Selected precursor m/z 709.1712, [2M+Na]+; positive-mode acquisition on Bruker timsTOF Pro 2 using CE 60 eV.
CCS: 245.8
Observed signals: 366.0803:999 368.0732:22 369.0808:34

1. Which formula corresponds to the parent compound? C15H21NO4S2
2. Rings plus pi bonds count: 6
